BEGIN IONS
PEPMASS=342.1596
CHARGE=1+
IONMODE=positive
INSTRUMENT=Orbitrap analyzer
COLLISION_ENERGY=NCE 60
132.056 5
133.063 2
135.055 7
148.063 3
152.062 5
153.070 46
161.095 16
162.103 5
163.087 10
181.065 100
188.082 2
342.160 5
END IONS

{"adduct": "[M+H]+", "formula": "C22H19N3O", "rdbe": "15", "smiles": "c1(-c2ccccc2C(=O)Nc2ccc3c(c2)ncn3CC)ccccc1"}
